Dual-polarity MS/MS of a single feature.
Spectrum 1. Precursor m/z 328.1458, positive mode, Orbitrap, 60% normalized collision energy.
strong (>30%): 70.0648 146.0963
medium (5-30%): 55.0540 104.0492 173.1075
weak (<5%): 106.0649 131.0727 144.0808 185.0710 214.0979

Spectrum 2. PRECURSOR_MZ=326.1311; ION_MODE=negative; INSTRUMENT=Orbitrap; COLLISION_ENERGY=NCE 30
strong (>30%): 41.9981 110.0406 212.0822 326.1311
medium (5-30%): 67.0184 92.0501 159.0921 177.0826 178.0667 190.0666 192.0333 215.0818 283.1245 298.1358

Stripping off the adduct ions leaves 327.1385 from 328.1458 as [M+H]+, 327.1384 from 326.1311 as [M-H]-.
1. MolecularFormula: C18H18FN3O2
2. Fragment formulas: from the [M-H]- precursor, 283.1245 C17H16FN2O-, 212.0822 C12H10N3O-, 177.0826 C10H10FN2-, 110.0406 C6H5FN-, 41.9981 CNO-
3. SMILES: O=C(Nc1cccc(F)c1)NC1CCCN(c2ccccc2)C1=O
